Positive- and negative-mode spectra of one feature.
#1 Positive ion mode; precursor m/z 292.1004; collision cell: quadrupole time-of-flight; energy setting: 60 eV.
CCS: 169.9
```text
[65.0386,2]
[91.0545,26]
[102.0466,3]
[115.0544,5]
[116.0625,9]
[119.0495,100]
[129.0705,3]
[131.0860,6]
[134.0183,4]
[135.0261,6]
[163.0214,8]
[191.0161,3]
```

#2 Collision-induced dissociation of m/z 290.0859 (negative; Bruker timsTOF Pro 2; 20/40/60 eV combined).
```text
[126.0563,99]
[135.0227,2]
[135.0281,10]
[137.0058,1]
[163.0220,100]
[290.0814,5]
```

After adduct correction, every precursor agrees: 291.0931 from 292.1004 as [M+H]+, 291.0932 from 290.0859 as [M-H]-.
Question: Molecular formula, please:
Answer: C15H17NO3S
Question: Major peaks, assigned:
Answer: from the [M+H]+ precursor, 163.0214 C9H7OS+, 135.0261 C8H7S+, 134.0183 C8H6S+
Question: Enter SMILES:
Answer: Cc1ccc(-c2ccc(C(=O)NCC3(CO)CC3)s2)o1
